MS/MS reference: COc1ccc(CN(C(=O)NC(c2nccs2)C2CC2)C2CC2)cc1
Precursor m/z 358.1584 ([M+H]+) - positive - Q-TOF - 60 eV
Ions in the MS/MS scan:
pico m/z 121.065, int. 100 (C8H9O+) / pico m/z 123.014, int. 13 (C6H5NS+) / pico m/z 77.039, int. 12 (C6H5+) / pico m/z 91.055, int. 12 (C7H7+) / pico m/z 136.022, int. 9 (C7H6NS+) / pico m/z 138.038, int. 8 (C7H8NS+) / pico m/z 78.047, int. 8 (C6H6+) / pico m/z 106.042, int. 3 / pico m/z 98.007, int. 3 (C4H4NS+)
CCS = 186.0
